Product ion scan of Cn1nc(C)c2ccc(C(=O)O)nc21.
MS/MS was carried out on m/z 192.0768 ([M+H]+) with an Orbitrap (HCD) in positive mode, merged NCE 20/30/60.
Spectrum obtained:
64.0179 Th, 8
65.0383 Th, 4
78.0335 Th, 6
92.0492 Th, 6
105.0444 Th, 12
118.0398 Th, 4 <C6H4N3+>
119.0601 Th, 12
130.0398 Th, 3 <C7H4N3+>
131.0476 Th, 3 <C7H5N3+>
146.0712 Th, 6 <C8H8N3+>
164.0818 Th, 100 <C8H10N3O+>
192.0768 Th, 58 <C9H10N3O2+>
